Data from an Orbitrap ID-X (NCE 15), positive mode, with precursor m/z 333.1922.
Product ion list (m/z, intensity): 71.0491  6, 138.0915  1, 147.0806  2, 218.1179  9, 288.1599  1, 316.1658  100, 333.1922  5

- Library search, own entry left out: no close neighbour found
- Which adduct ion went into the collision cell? [M+H]+
- Formula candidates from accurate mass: C17H24N4O3 (+0.2 ppm), C9H26ClFN8O2 (-0.6 ppm), C13H28F3N2O2P (+2.6 ppm); 15 CHNOPSFCl formulas within 5 ppm
- Molecular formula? C17H24N4O3
- 2D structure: Cc1ccccc1OCC(O)Cn1cc(C(N)C2CCCO2)nn1
